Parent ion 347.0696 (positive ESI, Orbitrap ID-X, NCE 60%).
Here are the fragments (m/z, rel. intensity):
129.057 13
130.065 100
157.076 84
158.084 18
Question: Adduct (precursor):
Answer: [M+H]+
Question: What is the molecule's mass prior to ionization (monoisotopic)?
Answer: 346.0623
Question: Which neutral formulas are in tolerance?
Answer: C16H14N2O5S (-0.1 ppm), C13H16Cl2F4N2 (-1.0 ppm), C17H10N6OS (-3.9 ppm); 64 CHNOPSFCl formulas within 5 ppm
Question: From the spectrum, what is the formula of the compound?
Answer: C16H14N2O5S
Question: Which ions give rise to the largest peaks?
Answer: 158.084 C10H10N2+; 157.076 C10H9N2+; 130.065 C9H8N+
Question: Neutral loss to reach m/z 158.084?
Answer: C6H5O5S
Question: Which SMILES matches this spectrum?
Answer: c1(N(C)S(=O)(=O)c2cc(C(=O)O)oc2C)cccc2cccnc12
